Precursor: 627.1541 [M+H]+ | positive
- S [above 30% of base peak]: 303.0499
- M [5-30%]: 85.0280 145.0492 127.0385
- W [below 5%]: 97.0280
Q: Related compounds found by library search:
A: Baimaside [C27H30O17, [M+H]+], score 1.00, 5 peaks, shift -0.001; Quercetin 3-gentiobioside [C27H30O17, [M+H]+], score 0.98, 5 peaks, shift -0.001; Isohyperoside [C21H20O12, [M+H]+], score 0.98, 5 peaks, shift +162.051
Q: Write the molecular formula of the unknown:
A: C27H30O17
Q: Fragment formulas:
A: 303.0499 C15H11O7+, 145.0492 C6H9O4+, 127.0385 C6H7O3+, 97.0280 C5H5O2+, 85.0280 C4H5O2+
Q: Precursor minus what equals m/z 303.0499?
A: C12H20O10
Q: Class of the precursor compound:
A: Phenylpropanoids and polyketides > Flavonoids > Flavonoid glycosides
Q: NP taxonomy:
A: Shikimates and Phenylpropanoids / Flavonoids
Q: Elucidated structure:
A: O=c1c(OC2OC(CO)C(OC3OC(CO)C(O)C(O)C3O)C(O)C2O)c(-c2ccc(O)c(O)c2)oc2cc(O)cc(O)c12
Q: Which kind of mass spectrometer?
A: Orbitrap ID-X
Q: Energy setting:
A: 30% (normalized)
